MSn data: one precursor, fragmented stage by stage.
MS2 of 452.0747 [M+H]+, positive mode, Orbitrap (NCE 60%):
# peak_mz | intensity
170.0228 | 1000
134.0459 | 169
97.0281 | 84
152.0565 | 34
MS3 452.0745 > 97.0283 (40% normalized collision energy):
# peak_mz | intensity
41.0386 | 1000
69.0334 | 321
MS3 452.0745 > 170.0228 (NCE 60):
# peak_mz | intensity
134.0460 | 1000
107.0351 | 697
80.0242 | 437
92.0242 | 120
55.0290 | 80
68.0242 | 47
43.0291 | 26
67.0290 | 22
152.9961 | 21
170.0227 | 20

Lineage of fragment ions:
C13H19ClN7O7S+ -(C8H14ClN7O5S)-> C5H5O2+
C13H19ClN7O7S+ -(C8H14N2O7S)-> C5H5ClN5+
formula	C13H18ClN7O7S
class	Nucleosides, nucleotides, and analogues / Purine nucleosides
smiles	n1cn(C2OC(COS(=O)(=O)NC(=O)C(C)N)C(O)C2O)c2nc(Cl)nc(N)c12
name	Ascamycin
